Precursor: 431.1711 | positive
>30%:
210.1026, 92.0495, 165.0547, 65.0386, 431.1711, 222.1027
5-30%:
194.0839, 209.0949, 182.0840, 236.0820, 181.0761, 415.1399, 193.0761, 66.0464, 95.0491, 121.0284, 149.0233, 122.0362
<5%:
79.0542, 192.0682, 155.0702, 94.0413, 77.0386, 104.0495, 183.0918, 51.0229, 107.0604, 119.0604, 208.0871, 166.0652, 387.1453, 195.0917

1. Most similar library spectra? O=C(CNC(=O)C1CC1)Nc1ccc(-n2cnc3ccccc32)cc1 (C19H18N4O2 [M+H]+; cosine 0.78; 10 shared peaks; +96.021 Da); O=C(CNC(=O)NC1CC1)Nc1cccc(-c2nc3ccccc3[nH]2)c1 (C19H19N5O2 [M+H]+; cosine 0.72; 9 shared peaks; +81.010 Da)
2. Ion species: [M+H]+
3. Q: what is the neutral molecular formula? C24H22N4O4
4. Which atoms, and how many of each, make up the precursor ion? C24H23N4O4+
5. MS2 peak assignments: 210.1026 C13H12N3+, 165.0547 C9H9O3+, 92.0495 C6H6N+
6. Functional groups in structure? amide, methoxy, benzene ring, imidazole
7. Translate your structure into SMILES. c1cc(NC(=O)CNC(=O)c2ccc(OC)c(OC)c2)ccc1-n1cnc2ccccc21
8. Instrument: Orbitrap ID-X, MSn scans merged into one pseudo-MS2
9. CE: stepped or merged NCE 20/40/45/60
